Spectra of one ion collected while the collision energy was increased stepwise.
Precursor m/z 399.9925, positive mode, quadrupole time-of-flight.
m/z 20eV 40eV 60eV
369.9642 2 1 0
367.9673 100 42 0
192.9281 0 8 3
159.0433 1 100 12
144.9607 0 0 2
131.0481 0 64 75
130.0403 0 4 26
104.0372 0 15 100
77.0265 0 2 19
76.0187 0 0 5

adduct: [M+H]+
fragments: 367.9673 C14H8Cl2N3O3S+; 130.0403 C7H4N3+
formula: C15H11Cl2N3O4S
smiles: COC(=O)c1n[nH]c2ccc(NS(=O)(=O)c3ccc(Cl)c(Cl)c3)cc12
